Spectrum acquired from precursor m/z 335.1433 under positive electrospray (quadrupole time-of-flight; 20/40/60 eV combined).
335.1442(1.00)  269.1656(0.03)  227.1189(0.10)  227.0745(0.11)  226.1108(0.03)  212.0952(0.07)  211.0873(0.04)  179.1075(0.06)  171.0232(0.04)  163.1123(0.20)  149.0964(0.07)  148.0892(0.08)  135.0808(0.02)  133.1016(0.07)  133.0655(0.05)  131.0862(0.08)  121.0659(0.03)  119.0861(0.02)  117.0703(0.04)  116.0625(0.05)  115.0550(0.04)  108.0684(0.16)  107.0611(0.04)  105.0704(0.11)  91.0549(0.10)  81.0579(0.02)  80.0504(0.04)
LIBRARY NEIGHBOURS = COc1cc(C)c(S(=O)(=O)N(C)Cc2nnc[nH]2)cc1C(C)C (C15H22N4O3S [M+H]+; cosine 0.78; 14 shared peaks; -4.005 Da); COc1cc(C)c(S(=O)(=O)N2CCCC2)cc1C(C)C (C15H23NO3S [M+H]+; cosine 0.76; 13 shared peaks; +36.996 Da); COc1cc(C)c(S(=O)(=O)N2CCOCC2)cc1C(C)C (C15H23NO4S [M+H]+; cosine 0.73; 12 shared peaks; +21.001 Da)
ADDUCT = [M+H]+
FORMULA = C17H22N2O3S
PRECURSOR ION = C17H23N2O3S+
SMILES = CC(C)c1cc(S(=O)(=O)Nc2ncccc2C)c(C)cc1OC
